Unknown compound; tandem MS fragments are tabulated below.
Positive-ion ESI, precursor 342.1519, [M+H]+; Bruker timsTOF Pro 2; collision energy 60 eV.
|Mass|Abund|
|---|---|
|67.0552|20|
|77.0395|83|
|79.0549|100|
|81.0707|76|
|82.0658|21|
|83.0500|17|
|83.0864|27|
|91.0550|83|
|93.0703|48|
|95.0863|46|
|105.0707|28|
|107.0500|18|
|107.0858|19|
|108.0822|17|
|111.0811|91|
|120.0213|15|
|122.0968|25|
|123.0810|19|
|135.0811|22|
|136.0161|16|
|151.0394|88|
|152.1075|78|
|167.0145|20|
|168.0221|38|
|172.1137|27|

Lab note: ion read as [M+H]+, so M = 342.1519 - 1.0073 = 341.1446 Da.
Of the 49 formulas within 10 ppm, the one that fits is C17H21F2NO4 (+2.2 ppm, RDBE 7).
MS2 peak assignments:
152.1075 C9H14NO+, loss of C8H8F2O3
151.0394 C8H7O3+, loss of C9H15F2NO
111.0811 C7H11O+, loss of C10H11F2NO3
93.0703 C7H9+, loss of C10H13F2NO4
81.0707 C6H9+, loss of C11H13F2NO4
The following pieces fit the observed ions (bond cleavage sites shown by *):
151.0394 *Oc1c(OC)cccc1C(*)=O
Assigned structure c1(OC(F)F)c(OC)cccc1C(=O)N1CCC2(CCCOC2)C1; molecular formula C17H21F2NO4.
